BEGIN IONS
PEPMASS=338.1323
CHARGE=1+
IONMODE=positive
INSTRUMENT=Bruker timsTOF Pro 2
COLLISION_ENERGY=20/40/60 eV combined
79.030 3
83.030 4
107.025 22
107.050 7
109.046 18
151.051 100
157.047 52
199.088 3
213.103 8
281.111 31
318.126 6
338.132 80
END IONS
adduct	[M+H]+
formula	C16H17F2N3O3
smiles	CN(Cc1cccc(OC(F)F)c1)C(=O)c1cn2c(n1)COCC2
